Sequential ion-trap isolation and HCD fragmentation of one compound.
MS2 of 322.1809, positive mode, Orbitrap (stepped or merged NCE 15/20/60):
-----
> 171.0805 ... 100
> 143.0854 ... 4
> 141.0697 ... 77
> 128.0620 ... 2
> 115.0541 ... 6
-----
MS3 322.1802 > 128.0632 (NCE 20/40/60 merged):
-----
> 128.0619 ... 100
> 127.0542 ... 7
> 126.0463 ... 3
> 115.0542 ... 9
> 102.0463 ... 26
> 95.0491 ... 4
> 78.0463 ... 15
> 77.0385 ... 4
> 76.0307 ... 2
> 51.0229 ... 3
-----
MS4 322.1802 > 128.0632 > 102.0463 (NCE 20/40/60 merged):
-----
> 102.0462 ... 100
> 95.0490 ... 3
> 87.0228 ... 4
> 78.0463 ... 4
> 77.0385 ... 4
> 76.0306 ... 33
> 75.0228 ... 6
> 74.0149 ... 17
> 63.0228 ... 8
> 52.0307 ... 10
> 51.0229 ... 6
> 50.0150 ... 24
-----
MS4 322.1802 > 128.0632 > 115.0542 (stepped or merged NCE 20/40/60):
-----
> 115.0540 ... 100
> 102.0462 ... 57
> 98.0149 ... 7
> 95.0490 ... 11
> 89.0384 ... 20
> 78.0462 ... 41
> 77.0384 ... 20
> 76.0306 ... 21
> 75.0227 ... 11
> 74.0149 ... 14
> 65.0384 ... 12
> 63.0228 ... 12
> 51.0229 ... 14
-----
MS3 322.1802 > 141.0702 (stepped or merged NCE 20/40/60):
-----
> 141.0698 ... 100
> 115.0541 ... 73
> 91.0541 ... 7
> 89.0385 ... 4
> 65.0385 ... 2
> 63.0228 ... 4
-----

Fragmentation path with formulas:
C21H24NO2+ -(C10H15NO2)-> C11H9+
In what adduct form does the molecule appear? [M+H]+
Empirical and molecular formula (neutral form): C21H23NO2
Proposed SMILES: COc1ccc(CCNCc2c(OC)ccc3ccccc23)cc1
